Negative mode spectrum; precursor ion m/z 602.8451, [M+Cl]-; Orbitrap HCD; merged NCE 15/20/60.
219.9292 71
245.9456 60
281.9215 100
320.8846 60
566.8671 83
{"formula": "C16H16Cl4N2O4S4", "groups": "sulfonamide, benzene ring, aryl chloride", "smiles": "c1(Cl)ccc(Cl)c(S(=O)(=O)NCCSSCCNS(=O)(=O)c2cc(Cl)ccc2Cl)c1", "name": "KC7f2"}
